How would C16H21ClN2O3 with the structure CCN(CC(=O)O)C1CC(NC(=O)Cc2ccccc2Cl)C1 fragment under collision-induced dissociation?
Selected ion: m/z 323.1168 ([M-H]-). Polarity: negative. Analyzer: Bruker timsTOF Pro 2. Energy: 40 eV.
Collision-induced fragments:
102.0566/46[C4H8NO2-] 125.0159/62[C7H6Cl-] 128.0713/41[C6H10NO2-] 150.9950/4[C8H4ClO-] 154.0852/5[C8H12NO2-] 171.1139/100[C8H15N2O2-]
CCS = 175.3
